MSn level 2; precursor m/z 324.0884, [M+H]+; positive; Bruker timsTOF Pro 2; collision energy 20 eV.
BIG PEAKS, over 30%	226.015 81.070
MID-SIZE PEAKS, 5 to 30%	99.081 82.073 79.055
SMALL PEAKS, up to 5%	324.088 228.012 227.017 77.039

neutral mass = 323.0803
formula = C13H16F3NO3S
smiles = C1CC(Nc2ccc(S(=O)(=O)C(F)(F)F)cc2)CCC1O
name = 4-[(4-trifluoromethanesulfonylphenyl)amino]cyclohexan-1-ol
